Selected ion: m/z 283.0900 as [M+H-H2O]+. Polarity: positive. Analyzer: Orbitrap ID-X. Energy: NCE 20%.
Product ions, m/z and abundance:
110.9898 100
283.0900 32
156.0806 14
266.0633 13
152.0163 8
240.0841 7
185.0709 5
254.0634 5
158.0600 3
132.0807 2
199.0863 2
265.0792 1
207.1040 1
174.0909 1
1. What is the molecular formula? C16H16N2O2S
2. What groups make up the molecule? amide, alcohol, benzene ring, indole, thiophene
3. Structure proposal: Cn1ccc2cc(C(O)CNC(=O)c3ccsc3)ccc21
